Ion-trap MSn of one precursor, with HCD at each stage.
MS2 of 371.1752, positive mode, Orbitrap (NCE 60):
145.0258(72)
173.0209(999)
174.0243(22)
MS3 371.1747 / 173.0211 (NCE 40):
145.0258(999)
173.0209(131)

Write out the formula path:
C17H23BF3N2O3+, minus C9H19BN2O2 gives C8H4F3O+
{"adduct": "[M+H-H2O]+", "formula": "C17H24BF3N2O4", "smiles": "CC(C)CC(NC(=O)C(C)(C)NC(=O)c1ccccc1C(F)(F)F)B(O)O"}
